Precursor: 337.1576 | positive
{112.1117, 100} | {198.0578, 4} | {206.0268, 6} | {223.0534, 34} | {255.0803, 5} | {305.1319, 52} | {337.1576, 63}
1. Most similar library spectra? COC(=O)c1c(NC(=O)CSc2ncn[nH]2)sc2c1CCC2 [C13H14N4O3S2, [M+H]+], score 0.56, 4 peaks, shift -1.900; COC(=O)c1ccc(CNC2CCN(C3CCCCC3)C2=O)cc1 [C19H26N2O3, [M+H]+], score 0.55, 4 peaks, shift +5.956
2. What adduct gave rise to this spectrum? [M+H]+
3. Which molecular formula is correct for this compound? C17H24N2O3S
4. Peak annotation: 305.1319 C16H21N2O2S+, 223.0534 C10H11N2O2S+, 112.1117 C7H14N+
5. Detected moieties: ester; amide; methoxy; secondary amine; thiophene
6. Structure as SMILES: COC(=O)c1c(NC(=O)CNC2CCCCC2)sc2c1CCC2
7. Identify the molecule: methyl 2-{[(cyclohexylamino)acetyl]amino}-5,6-dihydro-4H-cyclopenta[b]thiophene-3-carboxylate
8. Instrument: Orbitrap ID-X
9. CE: 20% (normalized)
